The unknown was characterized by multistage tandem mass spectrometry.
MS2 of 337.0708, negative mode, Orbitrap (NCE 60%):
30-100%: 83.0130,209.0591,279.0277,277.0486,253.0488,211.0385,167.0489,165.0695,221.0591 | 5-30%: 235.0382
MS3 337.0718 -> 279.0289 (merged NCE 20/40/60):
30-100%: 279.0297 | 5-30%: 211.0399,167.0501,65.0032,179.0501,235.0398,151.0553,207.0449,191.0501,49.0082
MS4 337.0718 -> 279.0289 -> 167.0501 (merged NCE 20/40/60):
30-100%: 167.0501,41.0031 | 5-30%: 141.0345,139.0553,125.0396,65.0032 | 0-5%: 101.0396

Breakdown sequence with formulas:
C19H13O6- -(C3H6O)-> C16H7O5-
ADDUCT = [M-H]-
FORMULA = C19H14O6
CLASS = Phenylpropanoids and polyketides > Neoflavonoids > Neoflavones
SMILES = CC(=O)c1c(O)c(C(C)=O)c2oc(=O)cc(-c3ccccc3)c2c1O
